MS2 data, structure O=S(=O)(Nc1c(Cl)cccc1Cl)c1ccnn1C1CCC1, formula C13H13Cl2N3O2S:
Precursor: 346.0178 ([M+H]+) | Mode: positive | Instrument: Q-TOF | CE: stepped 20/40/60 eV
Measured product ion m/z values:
strong (>30%): 160.9797
medium (5-30%): 94.0529 122.0840 130.9911 173.9877 291.9712 346.0181
weak (<5%): 121.0761 125.0027 303.9705
